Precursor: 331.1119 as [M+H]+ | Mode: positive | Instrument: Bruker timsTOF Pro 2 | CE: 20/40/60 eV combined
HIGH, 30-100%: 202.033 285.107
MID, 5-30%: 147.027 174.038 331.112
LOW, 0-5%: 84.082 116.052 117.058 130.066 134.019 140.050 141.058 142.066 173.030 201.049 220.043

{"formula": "C17H18N2O3S", "smiles": "Cc1ccccc1-c1nc(C(=O)NC2(C(=O)O)CCCC2)cs1"}
